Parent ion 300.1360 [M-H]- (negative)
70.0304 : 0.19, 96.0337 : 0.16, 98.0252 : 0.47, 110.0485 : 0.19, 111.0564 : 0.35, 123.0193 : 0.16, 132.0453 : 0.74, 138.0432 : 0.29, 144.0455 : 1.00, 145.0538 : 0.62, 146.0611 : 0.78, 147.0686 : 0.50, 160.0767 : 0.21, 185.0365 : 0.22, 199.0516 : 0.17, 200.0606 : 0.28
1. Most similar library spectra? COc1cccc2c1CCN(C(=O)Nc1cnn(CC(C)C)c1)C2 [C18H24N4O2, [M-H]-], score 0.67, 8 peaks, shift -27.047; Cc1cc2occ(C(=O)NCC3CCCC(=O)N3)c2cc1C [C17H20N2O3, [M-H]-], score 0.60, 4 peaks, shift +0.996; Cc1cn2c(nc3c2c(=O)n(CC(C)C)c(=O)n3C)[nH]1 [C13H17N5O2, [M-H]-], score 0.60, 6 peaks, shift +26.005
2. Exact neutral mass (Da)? 301.1426
3. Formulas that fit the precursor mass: C13H20FN3O4 (-1.7 ppm), C16H19N3O3 (+2.1 ppm), C11H17F2N7O (-9.9 ppm); 31 CHNOPSFCl formulas within 10 ppm
4. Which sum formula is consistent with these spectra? C16H19N3O3
5. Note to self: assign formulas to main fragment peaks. 147.0686 C9H9NO-; 146.0611 C9H8NO-; 145.0538 C9H7NO-; 144.0455 C9H6NO-; 132.0453 C8H6NO-
6. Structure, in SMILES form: C1Cc2c(cccc2OC)CN1C(=O)Nc1c(C)noc1C
7. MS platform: Bruker timsTOF Pro 2
8. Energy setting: 40 eV
9. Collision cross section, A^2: 178.3
